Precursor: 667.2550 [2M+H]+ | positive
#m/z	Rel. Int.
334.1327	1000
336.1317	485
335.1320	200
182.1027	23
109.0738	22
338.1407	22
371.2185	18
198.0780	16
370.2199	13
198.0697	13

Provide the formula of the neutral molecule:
C17H20ClN3O2
Write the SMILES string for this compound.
Cc1n[nH]c(C)c1CC(=O)N1CCOC(c2ccccc2Cl)C1
Identify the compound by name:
1-[2-(2-chlorophenyl)morpholin-4-yl]-2-(3,5-dimethyl-1H-pyrazol-4-yl)ethan-1-one
Which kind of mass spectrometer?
Bruker timsTOF Pro 2
Collision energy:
40 eV
Collision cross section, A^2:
271.1
